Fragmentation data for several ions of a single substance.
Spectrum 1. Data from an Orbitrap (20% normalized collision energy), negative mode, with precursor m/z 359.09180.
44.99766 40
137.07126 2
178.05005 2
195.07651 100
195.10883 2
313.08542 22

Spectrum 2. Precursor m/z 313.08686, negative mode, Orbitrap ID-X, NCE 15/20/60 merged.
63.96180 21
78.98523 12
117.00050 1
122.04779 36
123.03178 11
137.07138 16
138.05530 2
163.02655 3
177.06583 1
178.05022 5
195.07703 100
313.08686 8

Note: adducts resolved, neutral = 314.0936 from 359.09180 as [M+HCOO]-, 314.0941 from 313.08686 as [M-H]-.
formula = C13H18N2O5S
fragments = from the [M-H]- precursor, 195.07703 C9H11N2O3-; 137.07138 C7H9N2O-; 123.03178 C6H5NO2-; 78.98523 CH3O2S-; 63.96180 O2S-
smiles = c1(OC)cn(CC(=O)NC2CCS(=O)(=O)C2)c(C)cc1=O
